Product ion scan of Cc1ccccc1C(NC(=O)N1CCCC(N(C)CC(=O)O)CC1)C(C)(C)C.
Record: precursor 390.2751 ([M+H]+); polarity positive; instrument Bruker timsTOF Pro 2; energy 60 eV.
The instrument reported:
strong (above 30% of base peak): m/z 98.0967 [C6H12N+] / 105.0702 [C8H9+] / 119.0858
medium (5-30%): m/z 77.0387 [C6H5+] / 79.0542 [C6H7+] / 91.0543 [C7H7+] / 96.0812 [C6H10N+] / 103.0540 [C8H7+] / 117.0703 / 141.1029 [C7H13N2O+]
weak (below 5%): m/z 69.0698 [C5H9+] / 81.0699 [C6H9+] / 124.0761 [C7H10NO+]
Collision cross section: 197.2
